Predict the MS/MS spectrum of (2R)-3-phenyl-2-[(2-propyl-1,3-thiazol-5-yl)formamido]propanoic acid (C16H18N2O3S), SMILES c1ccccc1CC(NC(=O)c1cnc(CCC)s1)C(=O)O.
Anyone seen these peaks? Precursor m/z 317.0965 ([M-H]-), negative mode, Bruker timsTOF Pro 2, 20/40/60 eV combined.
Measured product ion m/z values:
91.056 17
103.055 3
111.986 11
112.994 11
126.038 100
146.062 60
147.045 5
182.052 13
190.050 7
204.049 10
273.105 7
317.097 87
